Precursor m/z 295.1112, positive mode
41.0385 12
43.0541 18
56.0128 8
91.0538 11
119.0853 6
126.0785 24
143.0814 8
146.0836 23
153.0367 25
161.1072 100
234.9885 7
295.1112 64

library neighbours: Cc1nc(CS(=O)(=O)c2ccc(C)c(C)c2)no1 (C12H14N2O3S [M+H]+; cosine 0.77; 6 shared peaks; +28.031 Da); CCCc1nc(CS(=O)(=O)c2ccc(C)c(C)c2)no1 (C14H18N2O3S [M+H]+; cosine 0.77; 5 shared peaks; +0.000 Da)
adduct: [M+H]+
formula: C14H18N2O3S
smiles: Cc1ccc(S(=O)(=O)Cc2noc(C(C)C)n2)cc1C
instrument: Orbitrap ID-X
collision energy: NCE 20/30/60 merged
